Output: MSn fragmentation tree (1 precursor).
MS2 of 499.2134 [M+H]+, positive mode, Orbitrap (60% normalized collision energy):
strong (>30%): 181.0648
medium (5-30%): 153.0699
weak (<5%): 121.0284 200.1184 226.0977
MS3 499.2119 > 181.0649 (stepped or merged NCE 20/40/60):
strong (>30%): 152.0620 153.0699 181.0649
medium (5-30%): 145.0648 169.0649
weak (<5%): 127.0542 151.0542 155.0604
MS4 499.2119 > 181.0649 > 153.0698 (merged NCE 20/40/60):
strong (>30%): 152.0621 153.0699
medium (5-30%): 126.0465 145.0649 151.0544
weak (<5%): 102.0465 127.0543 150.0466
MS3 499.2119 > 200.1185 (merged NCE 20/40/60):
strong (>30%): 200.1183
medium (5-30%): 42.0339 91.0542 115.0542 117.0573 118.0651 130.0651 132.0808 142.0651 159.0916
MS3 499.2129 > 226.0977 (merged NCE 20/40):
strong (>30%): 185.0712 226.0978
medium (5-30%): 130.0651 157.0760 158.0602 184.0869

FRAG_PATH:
C32H27N4O2+ -(C19H18N4O)-> C13H9O+ -(CO)-> C12H9+
C32H27N4O2+ -(C20H13NO2)-> C12H14N3+
C32H27N4O2+ -(C19H15NO)-> C13H12N3O+
1. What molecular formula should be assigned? C32H26N4O2
2. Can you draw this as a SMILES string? Cc1nc2c([nH]1)CCN(C(=O)c1ccc(NC(=O)c3ccccc3-c3ccccc3)cc1)c1ccccc1-2
3. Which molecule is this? Conivaptan
